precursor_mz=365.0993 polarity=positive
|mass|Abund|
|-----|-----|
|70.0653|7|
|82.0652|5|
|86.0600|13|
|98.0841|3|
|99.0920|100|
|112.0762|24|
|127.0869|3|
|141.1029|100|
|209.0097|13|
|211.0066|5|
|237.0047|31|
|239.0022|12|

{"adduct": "[M+H]+", "candidate_formulas": "C15H20ClF2N2O2P (+0.3 ppm), C10H17F4N4O4P (-0.9 ppm), C10H22Cl2N4O6 (+1.1 ppm), C14H16ClF3N4O2 (+1.7 ppm); 139 CHNOPSFCl formulas within 10 ppm", "formula": "C14H16ClF3N4O2", "fragments": "237.0047 C8H5ClF3N2O+, 141.1029 C7H13N2O+, 99.0920 C5H11N2+", "smiles": "CC(=O)N1CCN(CC(=O)Nc2ncc(C(F)(F)F)cc2Cl)CC1", "instrument": "Bruker timsTOF Pro 2", "collision_energy": "40 eV", "ccs": "185.2"}
